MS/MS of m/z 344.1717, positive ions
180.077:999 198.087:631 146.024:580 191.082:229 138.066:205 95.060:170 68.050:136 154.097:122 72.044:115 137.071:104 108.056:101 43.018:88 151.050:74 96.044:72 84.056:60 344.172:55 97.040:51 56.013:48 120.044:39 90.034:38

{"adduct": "[M+H]+", "formula": "C17H21N5O3", "precursor_ion": "C17H22N5O3+", "fragments": "191.082 C10H11N2O2+; 180.077 C8H10N3O2+; 146.024 C8H4NO2+; 138.066 C6H8N3O+; 95.060 C5H7N2+", "groups": "amide, urea, benzene ring, pyrrolidine", "smiles": "Cc1nc(C2CCN(C(=O)Nc3ccc(C(=O)N(C)C)cc3)C2)no1", "instrument": "Orbitrap ID-X", "collision_energy": "NCE 20/30/60 merged"}
